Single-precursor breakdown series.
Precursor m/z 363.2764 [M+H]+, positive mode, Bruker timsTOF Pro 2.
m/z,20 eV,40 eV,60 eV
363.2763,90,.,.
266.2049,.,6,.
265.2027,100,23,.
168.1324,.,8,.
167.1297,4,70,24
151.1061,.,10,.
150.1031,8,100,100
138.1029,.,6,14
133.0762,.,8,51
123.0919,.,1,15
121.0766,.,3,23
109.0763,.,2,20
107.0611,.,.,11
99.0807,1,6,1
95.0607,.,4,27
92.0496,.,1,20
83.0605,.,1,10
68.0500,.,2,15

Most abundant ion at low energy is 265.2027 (C14H25N4O+); at high energy it is 150.1031 (C8H12N3+).
FRAGMENTS: 265.2027 C14H25N4O+, 167.1297 C8H15N4+, 150.1031 C8H12N3+, 138.1029 C7H12N3+, 133.0762 C8H9N2+, 123.0919 C7H11N2+, 121.0766 C7H9N2+, 109.0763 C6H9N2+
FORMULA: C20H34N4O2
SMILES: N(C(=O)CC(C)(C)C)C1CN(C(=O)CC(C)(C)C)CC1c1cnn(C)c1
